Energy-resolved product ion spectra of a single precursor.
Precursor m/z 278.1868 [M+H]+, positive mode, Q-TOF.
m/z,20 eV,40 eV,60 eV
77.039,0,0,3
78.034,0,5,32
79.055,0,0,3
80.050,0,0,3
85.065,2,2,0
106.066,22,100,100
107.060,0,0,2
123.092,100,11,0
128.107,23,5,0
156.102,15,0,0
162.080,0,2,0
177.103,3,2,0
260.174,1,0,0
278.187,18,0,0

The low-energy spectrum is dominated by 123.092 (C7H11N2+), the high-energy spectrum by 106.066 (C7H8N+).
{"fragments": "156.102 C8H14NO2+; 128.107 C7H14NO+; 123.092 C7H11N2+; 106.066 C7H8N+; 78.034 C5H4N+", "formula": "C15H23N3O2", "smiles": "CC(NC(=O)C(C)(C)C)C(=O)NC(C)c1ccccn1"}
